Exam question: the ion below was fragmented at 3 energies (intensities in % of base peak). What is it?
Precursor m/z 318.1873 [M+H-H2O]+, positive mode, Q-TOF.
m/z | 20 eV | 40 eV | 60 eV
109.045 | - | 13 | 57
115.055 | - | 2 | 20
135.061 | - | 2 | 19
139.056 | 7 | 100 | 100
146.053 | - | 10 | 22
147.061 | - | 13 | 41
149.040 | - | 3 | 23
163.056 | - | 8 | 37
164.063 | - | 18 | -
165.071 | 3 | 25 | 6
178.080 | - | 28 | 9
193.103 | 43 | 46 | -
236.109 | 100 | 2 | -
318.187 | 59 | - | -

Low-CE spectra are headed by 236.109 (C13H15FNO2+); high-CE spectra are headed by 139.056 (C8H8FO+).
FRAGMENTS: 236.109 C13H15FNO2+; 193.103 C12H14FO+; 178.080 C11H11FO+; 165.071 C10H10FO+; 164.063 C10H9FO+; 163.056 C10H8FO+; 149.040 C9H6FO+; 147.061 C10H8F+
FORMULA: C19H26FNO3
SMILES: COc1cccc(C2CCN(C(=O)CC(C)(O)C3CC3)CC2)c1F
NAME: 3-cyclopropyl-1-[4-(2-fluoro-3-methoxyphenyl)piperidin-1-yl]-3-hydroxybutan-1-one
